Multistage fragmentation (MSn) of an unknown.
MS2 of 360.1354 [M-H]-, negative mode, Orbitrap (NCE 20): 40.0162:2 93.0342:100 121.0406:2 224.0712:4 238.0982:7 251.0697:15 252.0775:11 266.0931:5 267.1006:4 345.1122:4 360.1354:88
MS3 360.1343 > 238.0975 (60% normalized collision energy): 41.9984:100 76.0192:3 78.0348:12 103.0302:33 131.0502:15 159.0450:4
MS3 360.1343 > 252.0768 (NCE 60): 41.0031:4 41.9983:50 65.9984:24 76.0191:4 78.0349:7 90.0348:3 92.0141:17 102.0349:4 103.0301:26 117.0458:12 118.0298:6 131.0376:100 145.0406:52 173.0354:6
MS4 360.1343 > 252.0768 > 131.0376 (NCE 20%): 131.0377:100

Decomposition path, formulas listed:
C21H18N3O3- -(C7H6O2)-> C14H12N3O-
C21H18N3O3- -(C7H8O)-> C14H10N3O2- -(C6H5N2O)-> C8H5NO-
{"formula": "C21H19N3O3", "smiles": "COc1ccc(C=NNC(=O)c2cccnc2)cc1COc1ccccc1"}
